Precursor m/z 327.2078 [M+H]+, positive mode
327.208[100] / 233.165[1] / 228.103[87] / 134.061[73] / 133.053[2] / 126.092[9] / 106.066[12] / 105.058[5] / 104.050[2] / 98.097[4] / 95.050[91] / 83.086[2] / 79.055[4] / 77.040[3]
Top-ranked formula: C20H26N2O2. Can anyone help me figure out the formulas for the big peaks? 228.103 C14H14NO2+; 134.061 C8H8NO+; 126.092 C7H12NO+; 106.066 C7H8N+; 105.058 C7H7N+; 98.097 C6H12N+; 95.050 C6H7O+; 79.055 C6H7+. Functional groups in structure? amide; aniline nitrogen; benzene ring; piperidine; furan. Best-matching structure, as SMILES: Cc1ccc(CNc2ccc(C(=O)N3CCCCC3C)cc2C)o1. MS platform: Bruker timsTOF Pro 2. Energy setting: 20/40/60 eV combined. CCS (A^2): 188.5.
